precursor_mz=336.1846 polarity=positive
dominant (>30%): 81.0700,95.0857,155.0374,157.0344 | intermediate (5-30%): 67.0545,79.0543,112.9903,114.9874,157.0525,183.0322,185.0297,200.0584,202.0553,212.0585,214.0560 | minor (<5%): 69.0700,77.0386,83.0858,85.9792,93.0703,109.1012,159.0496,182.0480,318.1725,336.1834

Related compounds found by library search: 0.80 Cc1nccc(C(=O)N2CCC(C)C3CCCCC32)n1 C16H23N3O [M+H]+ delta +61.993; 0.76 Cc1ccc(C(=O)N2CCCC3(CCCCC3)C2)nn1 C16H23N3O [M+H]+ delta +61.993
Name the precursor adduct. [M+H]+
Formula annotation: C18H26ClN3O
Precursor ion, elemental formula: C18H27ClN3O+
MS2 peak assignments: 212.0585 C9H11ClN3O+; 155.0374 C7H8ClN2+; 112.9903 C4H2ClN2+; 95.0857 C7H11+; 81.0700 C6H9+
Unsaturation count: 7
Predicted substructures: amide; pyrimidine; aryl chloride
Canonical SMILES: C12CCCCC1N(C(=O)c1nc(C(C)C)ncc1Cl)CCCC2
Instrument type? Bruker timsTOF Pro 2
Which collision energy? 40 eV
Collision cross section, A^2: 178.4
